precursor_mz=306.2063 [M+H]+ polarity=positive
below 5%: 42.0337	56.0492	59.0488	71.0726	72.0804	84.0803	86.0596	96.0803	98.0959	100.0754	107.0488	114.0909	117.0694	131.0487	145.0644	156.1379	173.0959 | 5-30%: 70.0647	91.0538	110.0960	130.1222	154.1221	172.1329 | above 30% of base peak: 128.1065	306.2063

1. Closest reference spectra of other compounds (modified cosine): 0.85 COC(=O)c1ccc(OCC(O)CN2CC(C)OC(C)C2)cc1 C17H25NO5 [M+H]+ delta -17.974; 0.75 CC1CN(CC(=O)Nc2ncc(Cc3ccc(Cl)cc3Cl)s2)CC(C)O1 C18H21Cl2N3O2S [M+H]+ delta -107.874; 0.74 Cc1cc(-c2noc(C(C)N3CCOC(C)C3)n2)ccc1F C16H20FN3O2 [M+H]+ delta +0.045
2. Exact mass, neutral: 305.1991
3. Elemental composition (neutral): C18H27NO3
4. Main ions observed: 172.1329 C9H18NO2+; 128.1065 C7H14NO+; 110.0960 C7H12N+; 91.0538 C7H7+; 70.0647 C4H8N+
5. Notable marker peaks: 91.0538 = benzyl/tropylium
6. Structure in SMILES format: C=CCc1ccccc1OCC(O)CN1CC(C)OC(C)C1
7. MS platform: Orbitrap ID-X
8. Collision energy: merged NCE 20/45/60
